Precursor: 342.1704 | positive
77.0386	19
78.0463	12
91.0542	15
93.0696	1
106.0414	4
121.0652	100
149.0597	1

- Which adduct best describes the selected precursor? [M+H]+
- What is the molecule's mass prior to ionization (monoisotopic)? 341.1627
- Which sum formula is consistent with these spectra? C20H23NO4
- Fragment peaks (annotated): 121.0652 C8H9O+, 106.0414 C7H6O+, 91.0542 C7H7+, 78.0463 C6H6+, 77.0386 C6H5+
- SMILES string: CCN(Cc1ccc(OC)cc1)C(=O)Cc1ccc2c(c1)OCCO2
- Instrument: Bruker timsTOF Pro 2
- Collision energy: 60 eV
- Collision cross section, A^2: 185.5
